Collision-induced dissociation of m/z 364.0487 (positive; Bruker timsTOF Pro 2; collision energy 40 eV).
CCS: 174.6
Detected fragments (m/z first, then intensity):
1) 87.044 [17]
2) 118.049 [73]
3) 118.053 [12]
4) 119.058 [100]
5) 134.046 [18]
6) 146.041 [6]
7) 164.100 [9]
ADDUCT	[M+Na]+
FORMULA	C14H16ClN3O3S
FRAGMENTS	119.058 C5H8N2Na+
SMILES	Cc1nc(S(=O)(=O)N2CC(C)Oc3c(Cl)cccc32)cn1C
